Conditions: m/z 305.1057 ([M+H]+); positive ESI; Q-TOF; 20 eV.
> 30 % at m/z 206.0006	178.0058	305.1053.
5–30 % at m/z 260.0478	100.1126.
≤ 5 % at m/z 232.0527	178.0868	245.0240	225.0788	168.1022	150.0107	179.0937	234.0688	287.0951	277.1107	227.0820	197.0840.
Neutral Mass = 304.0979
Precursor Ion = C16H18ClN2O2+
Fragments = 260.0478 C14H11ClNO2+, 245.0240 C13H8ClNO2+, 206.0006 C10H5ClNO2+, 178.0868 C10H12NO2+, 178.0058 C9H5ClNO+, 100.1126 C6H14N+
Neutral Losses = C2H7N (dimethylamine or ethylamine) to 260.0478
Formula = C16H17ClN2O2
Rdbe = 9
Groups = amide, benzene ring, aryl chloride
Smiles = C=C(C)CN(CC)C(=O)c1conc1-c1ccc(Cl)cc1
